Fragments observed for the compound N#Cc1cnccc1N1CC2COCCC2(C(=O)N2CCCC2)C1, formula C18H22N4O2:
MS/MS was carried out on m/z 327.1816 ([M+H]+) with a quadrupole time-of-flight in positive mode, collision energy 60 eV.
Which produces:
84.0814 0.48 (C5H10N+), 105.0448 0.19 (C6H5N2+), 120.0562 0.14 (C6H6N3+), 132.0560 1.00 (C7H6N3+), 170.0723 0.17 (C10H8N3+), 184.0875 0.10 (C11H10N3+), 198.1030 0.17 (C12H12N3+), 228.1140 0.09 (C13H14N3O+)
CCS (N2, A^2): 182.2
